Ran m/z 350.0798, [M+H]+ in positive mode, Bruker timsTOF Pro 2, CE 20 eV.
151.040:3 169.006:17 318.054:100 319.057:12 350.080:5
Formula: C17H16ClNO5
Fragments: 318.054 C16H13ClNO4+; 169.006 C8H6ClO2+; 151.040 C8H7O3+
Rdbe: 10
Smiles: COC(=O)c1ccc(NC(=O)c2c(Cl)cccc2OC)cc1OC
Name: methyl 4-(2-chloro-6-methoxybenzamido)-2-methoxybenzoate
